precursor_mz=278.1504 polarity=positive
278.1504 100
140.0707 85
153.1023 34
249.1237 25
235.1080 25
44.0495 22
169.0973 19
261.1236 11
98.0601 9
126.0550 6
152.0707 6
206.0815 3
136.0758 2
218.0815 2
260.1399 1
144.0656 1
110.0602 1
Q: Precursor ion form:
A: [M+H]+
Q: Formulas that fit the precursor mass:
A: C14H19N3O3 (+1.7 ppm), C11H20FN3O4 (-2.4 ppm), C12H21F2N3S (+2.5 ppm), C9H20ClN7O (+4.8 ppm), C13H24ClNO3 (-4.9 ppm); 6 CHNOPSFCl formulas within 5 ppm
Q: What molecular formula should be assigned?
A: C14H19N3O3
Q: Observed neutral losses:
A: H3N (ammonia) to 261.1236
Q: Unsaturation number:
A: 7
Q: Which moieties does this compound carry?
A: amide, lactam, primary amine, benzene ring
Q: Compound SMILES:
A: NCCOc1ccc(NC(=O)C2CCC(=O)NC2)cc1
Q: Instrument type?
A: Orbitrap ID-X
Q: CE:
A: NCE 20
